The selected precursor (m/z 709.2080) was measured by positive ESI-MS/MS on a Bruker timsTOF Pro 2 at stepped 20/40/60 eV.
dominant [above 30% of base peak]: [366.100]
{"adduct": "[2M+Na]+", "formula": "C16H17N5O2S", "precursor_ion": "C32H34N10NaO4S2+"}
